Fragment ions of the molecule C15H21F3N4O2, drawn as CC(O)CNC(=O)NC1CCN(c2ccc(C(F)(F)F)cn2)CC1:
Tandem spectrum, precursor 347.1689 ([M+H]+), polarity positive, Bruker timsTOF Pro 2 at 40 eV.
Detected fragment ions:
76.0758 5 C3H10NO+
175.0487 100 C7H6F3N2+
201.0641 16 C9H8F3N2+
227.0798 4 C11H10F3N2+
229.0955 43 C11H12F3N2+
272.1013 18 C12H13F3N3O+
